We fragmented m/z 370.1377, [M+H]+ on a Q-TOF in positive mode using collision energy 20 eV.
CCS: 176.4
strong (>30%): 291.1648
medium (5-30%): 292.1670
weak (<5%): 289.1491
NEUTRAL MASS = 369.1293
CANDIDATE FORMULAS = C15H23N5O2S2 (+3.0 ppm), C11H19F3N7O2P (+3.9 ppm), C10H24ClN9S2 (+5.3 ppm), C14H22F3N3O3S (-8.1 ppm); 93 CHNOPSFCl formulas within 10 ppm
FORMULA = C15H23N5O2S2
SMILES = Cc1nc(N2CCC(CCCn3ccnc3)CC2)sc1S(N)(=O)=O
NAME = 2-{4-[3-(1H-imidazol-1-yl)propyl]piperidin-1-yl}-4-methyl-1,3-thiazole-5-sulfonamide
